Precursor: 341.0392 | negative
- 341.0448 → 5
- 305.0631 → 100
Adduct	[M+Cl]-
Formula	C14H15ClN4S
Precursor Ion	C14H15Cl2N4S-
Fragments	305.0631 C14H14ClN4S-
Neutral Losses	ClH (hydrogen chloride) to 305.0631
Smiles	Cc1cc(Cl)cc2sc(NCCCn3ccnc3)nc12
Instrument	Orbitrap ID-X
Collision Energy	NCE 15%
